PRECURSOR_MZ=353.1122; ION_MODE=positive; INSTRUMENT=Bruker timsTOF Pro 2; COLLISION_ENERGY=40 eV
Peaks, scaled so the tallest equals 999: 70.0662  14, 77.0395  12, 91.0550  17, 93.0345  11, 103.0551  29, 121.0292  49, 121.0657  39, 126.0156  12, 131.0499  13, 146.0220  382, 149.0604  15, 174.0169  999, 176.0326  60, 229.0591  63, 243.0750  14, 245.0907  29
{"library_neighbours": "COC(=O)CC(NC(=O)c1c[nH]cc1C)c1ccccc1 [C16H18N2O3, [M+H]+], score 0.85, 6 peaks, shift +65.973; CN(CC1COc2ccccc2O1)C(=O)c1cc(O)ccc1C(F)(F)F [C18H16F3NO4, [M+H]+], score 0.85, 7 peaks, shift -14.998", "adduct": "[M+H]+", "neutral_mass": "352.1035", "formula": "C17H15F3N2O3", "fragments": "229.0591 C10H8F3N2O+, 176.0326 C7H5F3NO+, 174.0169 C7H3F3NO+, 146.0220 C6H3F3N+", "smiles": "CN(CC1COc2ccccc2O1)C(=O)c1ccc(C(F)(F)F)nc1", "name": "N-[(2,3-dihydro-1,4-benzodioxin-2-yl)methyl]-N-methyl-6-(trifluoromethyl)pyridine-3-carboxamide"}
